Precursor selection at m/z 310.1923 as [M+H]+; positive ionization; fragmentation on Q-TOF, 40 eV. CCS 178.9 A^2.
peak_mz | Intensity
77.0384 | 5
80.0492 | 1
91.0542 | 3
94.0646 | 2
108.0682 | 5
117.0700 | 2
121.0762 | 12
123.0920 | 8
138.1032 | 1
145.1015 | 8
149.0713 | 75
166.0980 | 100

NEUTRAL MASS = 309.1841
PRECURSOR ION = C19H24N3O+
FRAGMENTS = 166.0980 C8H12N3O+; 149.0713 C8H9N2O+; 145.1015 C11H13+; 123.0920 C7H11N2+; 121.0762 C7H9N2+; 108.0682 C6H8N2+; 91.0542 C7H7+; 77.0384 C6H5+
DIAGNOSTIC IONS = 91.0542 = benzyl/tropylium; 77.0384 = phenyl
FORMULA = C19H23N3O
RDBE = 10
GROUPS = amide, benzene ring
SMILES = CCc1nnc(C)cc1C(=O)NC1(C)CCCc2ccccc21
NAME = 3-ethyl-6-methyl-N-(1-methyl-1,2,3,4-tetrahydronaphthalen-1-yl)pyridazine-4-carboxamide
